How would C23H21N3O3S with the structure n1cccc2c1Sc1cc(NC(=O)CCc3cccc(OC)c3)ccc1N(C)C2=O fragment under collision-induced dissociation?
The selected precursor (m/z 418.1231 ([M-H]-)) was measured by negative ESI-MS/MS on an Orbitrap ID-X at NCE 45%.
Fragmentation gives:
41.998, 177 CNO-
197.072, 238
222.067, 417 C13H8N3O-
241.032, 130
255.047, 162
256.055, 999 C13H10N3OS-
268.019, 92 C13H6N3O2S-
418.125, 319 C23H20N3O3S-
